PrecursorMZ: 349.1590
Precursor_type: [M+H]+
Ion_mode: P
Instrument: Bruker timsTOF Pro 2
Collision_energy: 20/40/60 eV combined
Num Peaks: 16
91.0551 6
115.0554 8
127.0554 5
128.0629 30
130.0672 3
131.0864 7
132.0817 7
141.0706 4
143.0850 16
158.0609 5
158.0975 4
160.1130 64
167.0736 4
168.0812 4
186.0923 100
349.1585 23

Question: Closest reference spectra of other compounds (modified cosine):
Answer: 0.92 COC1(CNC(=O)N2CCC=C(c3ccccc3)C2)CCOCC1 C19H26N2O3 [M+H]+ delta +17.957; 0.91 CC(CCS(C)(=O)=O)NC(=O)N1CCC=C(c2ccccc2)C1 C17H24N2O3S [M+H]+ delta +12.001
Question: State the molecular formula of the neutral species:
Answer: C18H24N2O3S
Question: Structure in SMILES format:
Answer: c1ccccc1C1=CCCN(C(=O)NCC2CCS(=O)(=O)CC2)C1
